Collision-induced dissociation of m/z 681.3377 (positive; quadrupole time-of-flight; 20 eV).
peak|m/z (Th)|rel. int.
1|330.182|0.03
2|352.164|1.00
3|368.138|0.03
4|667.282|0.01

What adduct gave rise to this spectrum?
[2M+Na]+
What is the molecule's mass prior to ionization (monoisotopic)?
329.1739
Which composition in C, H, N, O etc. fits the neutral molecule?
C18H23N3O3
